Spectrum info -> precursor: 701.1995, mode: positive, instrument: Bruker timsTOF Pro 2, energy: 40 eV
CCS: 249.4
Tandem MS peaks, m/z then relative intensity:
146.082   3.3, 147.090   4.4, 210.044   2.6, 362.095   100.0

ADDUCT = [2M+Na]+
FORMULA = C15H18FN3O3S
GROUPS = aniline nitrogen; sulfonamide; benzene ring; imidazole; aryl fluoride
NAME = 6-fluoro-4-{[1-(2-methylpropyl)-1H-imidazol-4-yl]sulfonyl}-3,4-dihydro-2H-1,4-benzoxazine
SMILES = CC(C)Cn1cnc(S(=O)(=O)N2CCOc3ccc(F)cc32)c1
